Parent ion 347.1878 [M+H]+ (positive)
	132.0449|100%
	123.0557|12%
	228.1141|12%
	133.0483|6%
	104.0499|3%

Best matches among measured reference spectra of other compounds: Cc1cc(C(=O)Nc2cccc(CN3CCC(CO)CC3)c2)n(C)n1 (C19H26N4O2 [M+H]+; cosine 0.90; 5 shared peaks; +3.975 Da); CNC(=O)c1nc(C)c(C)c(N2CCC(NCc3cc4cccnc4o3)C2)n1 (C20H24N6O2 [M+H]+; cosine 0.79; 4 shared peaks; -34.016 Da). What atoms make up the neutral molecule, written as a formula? C21H22N4O. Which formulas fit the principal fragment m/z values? 228.1141 C13H14N3O+, 132.0449 C8H6NO+, 123.0557 C6H7N2O+. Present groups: amide, aniline nitrogen, benzene ring, pyrazole. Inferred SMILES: c1(C(=O)Nc2ccccc2CN2CCc3ccccc32)cc(C)nn1C. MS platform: Bruker timsTOF Pro 2. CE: 40 eV. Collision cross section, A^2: 182.7.
